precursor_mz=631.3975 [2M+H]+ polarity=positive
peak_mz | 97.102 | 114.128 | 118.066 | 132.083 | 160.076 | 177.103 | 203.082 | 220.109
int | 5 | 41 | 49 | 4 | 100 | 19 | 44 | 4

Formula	C18H25N3O2
Precursor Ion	C36H51N6O4+
Groups	lactam; urea; benzene ring
Smiles	CCCC1(CNC(=O)NCC2CC(=O)Nc3ccccc32)CC1
Instrument	Bruker timsTOF Pro 2
Collision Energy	60 eV
Ccs	248.8
